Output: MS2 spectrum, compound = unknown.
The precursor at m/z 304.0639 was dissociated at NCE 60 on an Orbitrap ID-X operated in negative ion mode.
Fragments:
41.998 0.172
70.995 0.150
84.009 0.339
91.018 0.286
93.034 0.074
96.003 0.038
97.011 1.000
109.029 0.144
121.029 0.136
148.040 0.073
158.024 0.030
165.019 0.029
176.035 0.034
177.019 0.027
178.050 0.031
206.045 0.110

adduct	[M-H]-
formula	C15H15NO4S
smiles	Cc1ccsc1C(O)CNC(=O)c1ccc2c(c1)OCO2
